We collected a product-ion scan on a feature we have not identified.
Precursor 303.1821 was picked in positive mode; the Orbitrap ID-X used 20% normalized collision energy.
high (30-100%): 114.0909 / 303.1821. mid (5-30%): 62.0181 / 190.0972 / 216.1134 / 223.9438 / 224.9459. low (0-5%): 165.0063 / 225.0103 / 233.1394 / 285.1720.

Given [M+H]+, one obtains M = 303.1821 - 1.0073 = 302.1748 Da.
10 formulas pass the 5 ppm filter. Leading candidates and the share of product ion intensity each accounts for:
C16H22N4O2 +1.8 ppm, 75%
C13H23FN4O3 -2.0 ppm, 58%
C14H27N2O3P -3.7 ppm, 58%
C15H27ClN2O2 -4.2 ppm, 58%
C11H23ClN8 +4.6 ppm, 16%
Of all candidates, C16H22N4O2 explains the product ions best (+1.8 ppm, RDBE 8).
MS2 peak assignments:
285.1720 C16H21N4O+, loss of water (H2O)
233.1394 C12H17N4O+, loss of C4H6O
216.1134 C12H14N3O+, loss of C4H9NO
190.0972 C10H12N3O+, loss of C6H11NO
114.0909 C6H12NO+, loss of C10H11N3O
Matched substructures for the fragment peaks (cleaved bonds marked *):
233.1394 *NCCNc1nc2ccccc2n(CC)c1=O
216.1134 *CCNc1nc2ccccc2n(CC)c1=O
190.0972 *Nc1nc2ccccc2n(CC)c1=O
114.0909 *CCNC(=O)C(C)C
The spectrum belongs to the C16H22N4O2 compound CCn1c(=O)c(NCCNC(=O)C(C)C)nc2ccccc21.
